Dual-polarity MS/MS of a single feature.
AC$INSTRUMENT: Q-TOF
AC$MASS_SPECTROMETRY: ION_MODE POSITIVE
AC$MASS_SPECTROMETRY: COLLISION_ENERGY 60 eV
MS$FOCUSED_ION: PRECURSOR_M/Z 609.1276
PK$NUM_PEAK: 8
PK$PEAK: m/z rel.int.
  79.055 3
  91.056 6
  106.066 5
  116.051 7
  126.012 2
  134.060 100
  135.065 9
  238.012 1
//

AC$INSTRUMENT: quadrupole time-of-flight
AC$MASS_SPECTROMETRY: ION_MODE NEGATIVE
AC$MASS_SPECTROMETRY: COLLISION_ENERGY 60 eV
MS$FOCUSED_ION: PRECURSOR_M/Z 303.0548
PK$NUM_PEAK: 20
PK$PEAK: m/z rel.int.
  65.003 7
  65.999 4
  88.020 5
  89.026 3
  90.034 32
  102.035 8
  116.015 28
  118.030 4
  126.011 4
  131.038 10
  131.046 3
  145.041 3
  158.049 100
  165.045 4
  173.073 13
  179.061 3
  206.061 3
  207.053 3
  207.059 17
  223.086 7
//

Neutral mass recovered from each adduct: 304.0602 from 609.1276 as [2M+H]+; 304.0621 from 303.0548 as [M-H]-.
- Identify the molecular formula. C15H13ClN2O3
- Note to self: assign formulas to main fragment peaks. from the [M-H]- precursor, 126.011 C6H5ClN-, 116.015 C7H2NO-, 102.035 C7H4N-, 90.034 C6H4N-, 88.020 C6H2N-
- Suggested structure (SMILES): CNc1ccccc1C(=O)Nc1ccc(Cl)c(C(=O)O)c1
